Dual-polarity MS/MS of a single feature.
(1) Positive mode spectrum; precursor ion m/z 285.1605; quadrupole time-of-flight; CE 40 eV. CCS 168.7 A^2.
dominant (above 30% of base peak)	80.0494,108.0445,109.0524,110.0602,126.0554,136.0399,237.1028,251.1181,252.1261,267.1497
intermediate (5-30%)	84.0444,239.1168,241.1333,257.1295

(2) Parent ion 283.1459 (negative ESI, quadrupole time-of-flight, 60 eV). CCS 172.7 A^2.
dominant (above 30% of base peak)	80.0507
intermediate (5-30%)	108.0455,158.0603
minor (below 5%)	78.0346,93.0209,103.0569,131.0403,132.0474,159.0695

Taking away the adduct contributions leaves 284.1532 from 285.1605 as [M+H]+; 284.1532 from 283.1459 as [M-H]-.
Top-ranked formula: C17H20N2O2. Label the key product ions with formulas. from the [M+H]+ precursor, 267.1497 C17H19N2O+; 252.1261 C16H16N2O+; 237.1028 C15H13N2O+; 110.0602 C6H8NO+; 109.0524 C6H7NO+. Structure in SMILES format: CCc1cccc(CC)c1NC(=O)c1ccn(C)c(=O)c1.
